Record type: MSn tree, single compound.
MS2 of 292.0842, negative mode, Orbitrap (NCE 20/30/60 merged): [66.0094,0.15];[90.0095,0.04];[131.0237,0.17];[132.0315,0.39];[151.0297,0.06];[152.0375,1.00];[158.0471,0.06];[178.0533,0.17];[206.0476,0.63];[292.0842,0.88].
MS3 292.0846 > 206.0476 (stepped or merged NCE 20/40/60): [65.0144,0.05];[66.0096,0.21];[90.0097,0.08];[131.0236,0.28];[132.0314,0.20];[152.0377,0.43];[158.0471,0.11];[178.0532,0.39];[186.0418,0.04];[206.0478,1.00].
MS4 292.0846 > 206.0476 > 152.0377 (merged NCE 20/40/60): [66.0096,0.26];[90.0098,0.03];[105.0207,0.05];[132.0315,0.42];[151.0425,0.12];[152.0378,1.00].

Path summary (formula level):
C12H11FN5O3- -(CH7FO3)-> C11H4N5-
Name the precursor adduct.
[M-H]-
Give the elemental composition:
C12H12FN5O3
Annotated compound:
Islatravir
Deduced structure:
C#CC1(CO)OC(n2cnc3c(N)nc(F)nc32)CC1O
